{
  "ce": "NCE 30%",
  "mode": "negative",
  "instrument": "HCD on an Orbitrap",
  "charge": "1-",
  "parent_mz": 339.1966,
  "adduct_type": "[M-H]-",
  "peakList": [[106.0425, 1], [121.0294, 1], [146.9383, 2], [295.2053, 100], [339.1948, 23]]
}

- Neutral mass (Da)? 340.2038
- Composition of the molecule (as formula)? C22H28O3
- Molecule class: Stilbenes
- SMILES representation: C(CCC)CCCc1ccc(CCc2cccc(O)c2C(=O)O)cc1
